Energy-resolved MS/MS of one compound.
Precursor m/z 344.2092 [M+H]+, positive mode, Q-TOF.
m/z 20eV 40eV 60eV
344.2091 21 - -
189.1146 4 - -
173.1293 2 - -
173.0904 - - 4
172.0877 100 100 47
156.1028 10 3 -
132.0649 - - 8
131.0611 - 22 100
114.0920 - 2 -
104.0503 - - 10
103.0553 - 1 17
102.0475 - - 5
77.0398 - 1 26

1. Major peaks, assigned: 172.0877 C10H10N3+, 104.0503 C7H6N+, 77.0398 C6H5+
2. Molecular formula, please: C18H25N5O2
3. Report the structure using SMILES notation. Cc1nc(C(NC(=O)CCNC(=O)C(C)(C)C)c2ccccc2)n[nH]1
4. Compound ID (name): 2,2-dimethyl-N-(2-{[(5-methyl-1H-1,2,4-triazol-3-yl)(phenyl)methyl]carbamoyl}ethyl)propanamide
